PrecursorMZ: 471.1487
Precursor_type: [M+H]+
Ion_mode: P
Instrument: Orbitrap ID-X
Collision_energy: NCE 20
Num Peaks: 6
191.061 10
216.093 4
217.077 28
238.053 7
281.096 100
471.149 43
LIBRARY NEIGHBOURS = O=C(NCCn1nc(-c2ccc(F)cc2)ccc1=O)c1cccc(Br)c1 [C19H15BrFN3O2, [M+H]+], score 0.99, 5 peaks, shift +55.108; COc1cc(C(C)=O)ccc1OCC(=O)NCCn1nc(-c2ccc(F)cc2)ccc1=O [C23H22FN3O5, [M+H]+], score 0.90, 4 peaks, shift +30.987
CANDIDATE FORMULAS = C20H28Cl2N6OS (-1.7 ppm), C16H34ClF2N2O3PS2 (+2.0 ppm), C23H23FN4O4S (-2.1 ppm), C23H29ClFO5P (-2.3 ppm); 180 CHNOPSFCl formulas within 5 ppm
FORMULA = C23H23FN4O4S
SMILES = O=C(NCCn1nc(-c2ccc(F)cc2)ccc1=O)c1ccc(S(=O)(=O)N2CCCC2)cc1
